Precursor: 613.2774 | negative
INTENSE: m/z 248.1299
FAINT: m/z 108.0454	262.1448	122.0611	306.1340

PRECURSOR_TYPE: [2M-H]-
Which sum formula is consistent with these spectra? C16H21NO5
Notes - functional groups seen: carboxylic acid; amide; benzene ring
Candidate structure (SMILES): CC(C(=O)Nc1cccc(OCC(=O)O)c1)C1CCOCC1
Proper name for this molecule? 2-{3-[2-(oxan-4-yl)propanamido]phenoxy}acetic acid
Instrument: Bruker timsTOF Pro 2
Collision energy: 60 eV
Collision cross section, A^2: 237.8
